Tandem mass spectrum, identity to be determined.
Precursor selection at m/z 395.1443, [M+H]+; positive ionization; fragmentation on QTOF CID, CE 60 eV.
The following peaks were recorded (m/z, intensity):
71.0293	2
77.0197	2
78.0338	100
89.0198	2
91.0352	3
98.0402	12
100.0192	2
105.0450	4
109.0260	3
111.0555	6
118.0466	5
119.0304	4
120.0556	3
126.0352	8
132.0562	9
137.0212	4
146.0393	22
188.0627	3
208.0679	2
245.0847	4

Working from [M+H]+: M = 395.1443 - 1.0073 = 394.1370 Da.
Entry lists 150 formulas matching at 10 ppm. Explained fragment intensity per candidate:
C18H21F2N4O2P 0.0 ppm, 100%
C19H21ClF2N4O -0.4 ppm, 100%
C17H17F3N6O2 +1.3 ppm, 100%
C14H18F4N6O3 -1.6 ppm, 100%
Coverage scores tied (C17H17F3N6O2, C14H18F4N6O3); formula set to C17H17F3N6O2 (+1.3 ppm, RDBE 11).
Diagnostic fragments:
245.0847 C9H11F2N4O2+, loss of C8H7FN2
118.0466 C5H6F2N+, loss of C12H12FN5O2
111.0555 C5H7N2O+, loss of C12H11F3N4O
109.0260 C4H4F3+, loss of C13H14N6O2
91.0352 C4H5F2+, loss of C13H13FN6O2
78.0338 C5H4N+, loss of C12H14F3N5O2
Explained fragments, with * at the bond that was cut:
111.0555 *C(=O)NCCCC#N
78.0338 *c1ccccn1
Our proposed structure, N#CCCCNC(=O)N1CCC(c2nc(-c3ccccn3)no2)(C(F)(F)F)C1, matches the formula C17H17F3N6O2.
